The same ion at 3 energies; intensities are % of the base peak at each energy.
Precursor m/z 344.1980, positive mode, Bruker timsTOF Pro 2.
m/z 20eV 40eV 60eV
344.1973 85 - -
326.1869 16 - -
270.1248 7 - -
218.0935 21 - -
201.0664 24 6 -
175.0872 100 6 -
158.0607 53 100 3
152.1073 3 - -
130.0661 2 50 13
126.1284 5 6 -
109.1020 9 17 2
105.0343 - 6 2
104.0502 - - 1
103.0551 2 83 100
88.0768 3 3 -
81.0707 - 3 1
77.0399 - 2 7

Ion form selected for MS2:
[M+H]+
Which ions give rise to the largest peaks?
326.1869 C19H24N3O2+; 218.0935 C11H12N3O2+; 201.0664 C11H9N2O2+; 175.0872 C10H11N2O+; 158.0607 C10H8NO+; 130.0661 C9H8N+; 109.1020 C8H13+
Determine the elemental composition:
C19H25N3O3
Elucidated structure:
CC1(C)CC(NC(=O)NCc2coc(-c3ccccc3)n2)C(C)(C)O1
